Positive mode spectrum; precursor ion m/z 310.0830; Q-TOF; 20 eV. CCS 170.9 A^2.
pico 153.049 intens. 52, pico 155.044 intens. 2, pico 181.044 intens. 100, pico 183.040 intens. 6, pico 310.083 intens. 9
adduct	[M+H]+
neutral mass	309.0747
candidate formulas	C9H16F4NO4P (+1.3 ppm), C19H10F3N (-2.6 ppm), C14H13F2N3OS (+3.2 ppm), C12H15F3NO3P (+5.0 ppm), C11H11F4N3O3 (+6.7 ppm); 54 CHNOPSFCl formulas within 10 ppm
formula	C14H13F2N3OS
precursor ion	C14H14F2N3OS+
fragments	181.044 C8H9N2OS+; 153.049 C7H9N2S+
groups	amide, thioether, benzene ring, pyrimidine, aryl fluoride
smiles	Cc1cc(C)nc(SCC(=O)Nc2ccc(F)c(F)c2)n1
